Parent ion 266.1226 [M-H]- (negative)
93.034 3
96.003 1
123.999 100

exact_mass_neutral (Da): 267.1293
Candidate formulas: C7H21N7S2 (-0.4 ppm), C11H22FNO3S (-2.1 ppm), C14H21NO2S (+2.2 ppm); 10 CHNOPSFCl formulas within 10 ppm
Based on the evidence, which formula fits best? C14H21NO2S
Can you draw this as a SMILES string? c1(SC(C)C(=O)NC(C)(C)CC)ccc(O)cc1
Which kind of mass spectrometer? Bruker timsTOF Pro 2
CE: 60 eV
Collision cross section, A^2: 163.6
